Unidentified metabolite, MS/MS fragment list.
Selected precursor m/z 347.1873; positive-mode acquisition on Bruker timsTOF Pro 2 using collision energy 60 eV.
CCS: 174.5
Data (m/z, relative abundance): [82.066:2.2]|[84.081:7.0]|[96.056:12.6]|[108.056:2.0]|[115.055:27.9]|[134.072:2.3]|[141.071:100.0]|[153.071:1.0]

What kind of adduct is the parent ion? [M+H]+
Neutral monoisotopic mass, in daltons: 346.1794
Precursor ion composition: C21H23N4O+
For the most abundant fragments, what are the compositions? 141.071 C11H9+; 96.056 C4H6N3+; 84.081 C5H10N+
m/z 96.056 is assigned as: C4H6N3+
If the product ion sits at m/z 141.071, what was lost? C10H14N4O
What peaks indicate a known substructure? 84.081 = tetrahydropyridinium (piperidine type)
Assigned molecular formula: C21H22N4O
What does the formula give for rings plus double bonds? 13
Substructure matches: amide; aniline nitrogen; benzene ring; piperidine
Annotated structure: O=C(Cc1cccc2ccccc12)N1CCC(Nc2cccnn2)CC1
